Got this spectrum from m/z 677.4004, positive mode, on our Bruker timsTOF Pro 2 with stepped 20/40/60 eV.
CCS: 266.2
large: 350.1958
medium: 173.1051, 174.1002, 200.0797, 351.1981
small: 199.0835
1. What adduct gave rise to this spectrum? [2M+Na]+
2. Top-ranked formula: C18H25N5O
3. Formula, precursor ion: C36H50N10NaO2+
4. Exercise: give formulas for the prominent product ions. 350.1958 C18H25N5NaO+, 174.1002 C8H13N3Na+, 173.1051 C9H14N2Na+
5. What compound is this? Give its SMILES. CCCC(NC(=O)NCc1cccc(N(C)C)n1)c1ccccn1
